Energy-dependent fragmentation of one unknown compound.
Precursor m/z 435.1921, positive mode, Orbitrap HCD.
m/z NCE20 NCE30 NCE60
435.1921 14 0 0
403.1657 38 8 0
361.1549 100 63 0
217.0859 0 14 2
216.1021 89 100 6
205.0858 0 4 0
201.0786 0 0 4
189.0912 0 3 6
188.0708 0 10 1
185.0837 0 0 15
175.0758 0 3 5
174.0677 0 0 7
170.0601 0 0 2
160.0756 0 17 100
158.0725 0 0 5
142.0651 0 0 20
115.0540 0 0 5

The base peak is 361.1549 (C22H21N2O3+) when the collision energy is low and 160.0756 (C10H10NO+) when it is high.
Adduct	[M+H]+
Fragments	403.1657 C24H23N2O4+; 361.1549 C22H21N2O3+; 217.0859 C13H13O3+; 216.1021 C13H14NO2+; 188.0708 C11H10NO2+; 185.0837 C12H11NO+; 160.0756 C10H10NO+; 142.0651 C10H8N+
Formula	C25H26N2O5
Smiles	N1(C(=O)c2cc(C)c3ccccc3n2)CCc2cc(OC)c(OC)cc2C1CC(=O)OC
